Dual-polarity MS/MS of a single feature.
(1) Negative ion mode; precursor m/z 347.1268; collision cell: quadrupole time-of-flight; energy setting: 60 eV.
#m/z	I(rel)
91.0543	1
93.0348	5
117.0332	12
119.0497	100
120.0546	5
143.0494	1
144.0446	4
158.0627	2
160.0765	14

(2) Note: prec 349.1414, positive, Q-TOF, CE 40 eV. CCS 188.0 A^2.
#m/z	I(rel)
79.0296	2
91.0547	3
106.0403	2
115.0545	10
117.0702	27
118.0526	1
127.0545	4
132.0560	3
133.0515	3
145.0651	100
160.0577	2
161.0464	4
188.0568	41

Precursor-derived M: 348.1341 from 347.1268 as [M-H]-; 348.1341 from 349.1414 as [M+H]+.
Elemental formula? C18H16N6O2
Note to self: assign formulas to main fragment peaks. from the [M+H]+ precursor, 188.0568 C8H6N5O+, 145.0651 C10H9O+, 127.0545 C10H7+, 117.0702 C9H9+, 115.0545 C9H7+
In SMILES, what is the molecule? CC(NC(=O)Nc1cnn(-c2ncccn2)c1)c1cc2ccccc2o1
